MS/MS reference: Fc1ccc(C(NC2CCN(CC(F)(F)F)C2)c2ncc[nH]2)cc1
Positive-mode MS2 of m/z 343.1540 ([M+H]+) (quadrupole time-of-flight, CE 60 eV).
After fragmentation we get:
175.067 100
148.056 73
174.059 60
152.069 21
121.046 19
128.050 15
110.022 14
101.039 9
134.041 8
155.061 8
109.046 6
135.048 4
112.037 2
83.011 2
173.051 2
CCS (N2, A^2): 171.9
